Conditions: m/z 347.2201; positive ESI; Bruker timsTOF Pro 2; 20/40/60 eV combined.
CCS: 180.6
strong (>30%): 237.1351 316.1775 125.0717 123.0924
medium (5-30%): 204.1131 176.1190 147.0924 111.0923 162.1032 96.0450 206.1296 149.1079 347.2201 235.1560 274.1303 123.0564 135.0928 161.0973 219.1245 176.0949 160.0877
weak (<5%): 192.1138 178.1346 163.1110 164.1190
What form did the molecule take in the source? [M+H]+. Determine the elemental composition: C17H26N6O2. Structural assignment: CCCc1noc(CNC2CC(=O)N(C)C2c2c(C)nn(C)c2C)n1.
